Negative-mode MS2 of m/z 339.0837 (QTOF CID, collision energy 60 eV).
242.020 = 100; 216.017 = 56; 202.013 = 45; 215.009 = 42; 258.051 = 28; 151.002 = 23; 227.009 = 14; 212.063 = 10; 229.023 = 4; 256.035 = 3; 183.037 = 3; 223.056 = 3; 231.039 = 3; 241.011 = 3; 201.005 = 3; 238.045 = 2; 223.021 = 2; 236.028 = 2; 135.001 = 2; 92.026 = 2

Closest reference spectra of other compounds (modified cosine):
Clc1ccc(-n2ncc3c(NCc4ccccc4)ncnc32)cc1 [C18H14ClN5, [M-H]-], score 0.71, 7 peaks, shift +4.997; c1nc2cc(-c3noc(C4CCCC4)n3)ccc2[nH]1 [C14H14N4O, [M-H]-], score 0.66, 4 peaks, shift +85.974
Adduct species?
[M-H]-
Composition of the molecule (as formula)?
C16H13FN6S
Notes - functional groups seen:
benzene ring; thiophene; pyrimidine; aryl fluoride
Best-matching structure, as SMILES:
c1cc(F)ccc1-c1csc2ncnc(N(C)Cc3nnc[nH]3)c12
